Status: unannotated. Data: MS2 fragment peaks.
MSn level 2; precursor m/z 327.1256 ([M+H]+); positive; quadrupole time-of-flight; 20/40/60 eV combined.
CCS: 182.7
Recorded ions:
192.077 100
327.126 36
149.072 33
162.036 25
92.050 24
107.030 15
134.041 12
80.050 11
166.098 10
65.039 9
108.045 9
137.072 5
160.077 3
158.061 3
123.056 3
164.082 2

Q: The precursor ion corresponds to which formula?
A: C17H16FN4O2+
Q: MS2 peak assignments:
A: 192.077 C9H10N3O2+; 162.036 C9H5FNO+; 137.072 C7H9N2O+; 134.041 C8H5FN+; 108.045 C6H6NO+
Q: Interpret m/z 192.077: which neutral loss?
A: C8H6FN
Q: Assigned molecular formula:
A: C17H15FN4O2
Q: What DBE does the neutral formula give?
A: 12
Q: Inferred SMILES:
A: Cn1cnc2c(c1=O)CCN(C(=O)c1cc3c(F)cccc3[nH]1)C2
Q: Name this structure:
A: 7-(4-fluoro-1H-indole-2-carbonyl)-3-methyl-3H,4H,5H,6H,7H,8H-pyrido[3,4-d]pyrimidin-4-one
